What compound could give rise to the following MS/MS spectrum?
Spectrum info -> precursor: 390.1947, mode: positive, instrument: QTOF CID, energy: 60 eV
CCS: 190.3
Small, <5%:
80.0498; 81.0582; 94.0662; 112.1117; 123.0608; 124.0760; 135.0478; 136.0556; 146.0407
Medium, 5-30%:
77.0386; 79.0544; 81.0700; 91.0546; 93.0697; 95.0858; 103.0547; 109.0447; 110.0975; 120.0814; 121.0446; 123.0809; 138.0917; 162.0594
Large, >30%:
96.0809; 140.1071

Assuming [M+H]+, subtracting the adduct gives 390.1947 - 1.0073 = 389.1874 Da for the neutral.
76 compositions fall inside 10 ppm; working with C19H24FN5O3 (+2.8 ppm; RDBE 10).
Taking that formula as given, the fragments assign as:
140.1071 C8H14NO+, loss of C11H11FN4O2
138.0917 C8H12NO+, loss of C11H13FN4O2
123.0809 C8H11O+, loss of C11H14FN5O2
121.0446 C8H6F+, loss of C11H19N5O3
110.0975 C7H12N+, loss of C12H13FN4O3
109.0447 C7H6F+, loss of C12H19N5O3; fluorobenzyl
96.0809 C6H10N+, loss of C13H15FN4O3
95.0858 C7H11+, loss of C12H14FN5O3
81.0700 C6H9+, loss of C13H16FN5O3
Fragment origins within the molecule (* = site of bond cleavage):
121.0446 *C(*)Cc1ccc(F)cc1
110.0975 *CCC1CCCN(*)C1
109.0447 *Cc1ccc(F)cc1
96.0809 *CC1CCCN(*)C1
Record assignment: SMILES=Cc1nnnn1C(Cc1ccc(F)cc1)C(=O)N1CCCC(CCC(=O)O)C1; formula=C19H24FN5O3
